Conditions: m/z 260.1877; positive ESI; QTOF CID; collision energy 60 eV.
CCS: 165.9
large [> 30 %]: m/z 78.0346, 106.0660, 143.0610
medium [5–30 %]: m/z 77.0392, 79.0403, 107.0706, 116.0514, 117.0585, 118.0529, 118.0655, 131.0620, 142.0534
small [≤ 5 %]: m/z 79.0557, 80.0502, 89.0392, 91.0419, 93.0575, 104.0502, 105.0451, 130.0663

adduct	[M+H]+
formula	C14H21N5
rdbe	7
groups	tertiary amine, pyridine
smiles	CC(C)N(C)Cc1cn(C(C)c2ccccn2)nn1
